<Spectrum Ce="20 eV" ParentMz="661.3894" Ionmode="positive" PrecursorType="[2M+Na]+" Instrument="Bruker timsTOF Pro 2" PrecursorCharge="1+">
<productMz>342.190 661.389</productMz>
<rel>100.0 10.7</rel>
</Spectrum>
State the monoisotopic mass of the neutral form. 319.2008. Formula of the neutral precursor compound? C16H25N5O2. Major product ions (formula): 342.190 C16H25N5NaO2+. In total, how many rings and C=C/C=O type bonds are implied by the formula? 7.
